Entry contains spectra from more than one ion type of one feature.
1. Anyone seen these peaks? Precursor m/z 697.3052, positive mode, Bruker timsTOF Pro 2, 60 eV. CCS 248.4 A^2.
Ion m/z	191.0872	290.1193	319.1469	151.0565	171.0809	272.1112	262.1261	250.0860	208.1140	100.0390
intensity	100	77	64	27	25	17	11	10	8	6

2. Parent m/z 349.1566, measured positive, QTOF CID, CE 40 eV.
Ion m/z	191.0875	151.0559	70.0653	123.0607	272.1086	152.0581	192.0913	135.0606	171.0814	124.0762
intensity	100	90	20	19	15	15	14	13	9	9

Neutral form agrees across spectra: 348.1490 from 697.3052 as [2M+H]+; 348.1493 from 349.1566 as [M+H]+.
Formula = C18H21FN2O4
Fragments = from the [2M+H]+ precursor, 250.0860 C16H12NO2+; 191.0872 C12H12FO+; 100.0390 C4H6NO2+
Smiles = O=C(NCCc1cc(F)cc2c1OCOC2)C1CC(=O)N(C2CC2)C1
